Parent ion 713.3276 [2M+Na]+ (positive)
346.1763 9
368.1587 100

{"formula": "C18H23N3O4", "fragments": "368.1587 C18H23N3NaO4+", "instrument": "Bruker timsTOF Pro 2", "collision_energy": "40 eV", "ccs": "255.1"}
